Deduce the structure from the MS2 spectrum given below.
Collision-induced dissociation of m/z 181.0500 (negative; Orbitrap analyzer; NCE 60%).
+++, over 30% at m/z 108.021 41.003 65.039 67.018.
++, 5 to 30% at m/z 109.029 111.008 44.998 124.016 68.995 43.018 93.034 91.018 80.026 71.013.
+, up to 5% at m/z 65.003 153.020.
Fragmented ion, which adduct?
[M-H]-
Best-fit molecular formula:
C9H10O4
Canonical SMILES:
CCOC(=O)c1cc(O)cc(O)c1
Any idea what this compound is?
Ethyl 3,5-dihydroxybenzoate
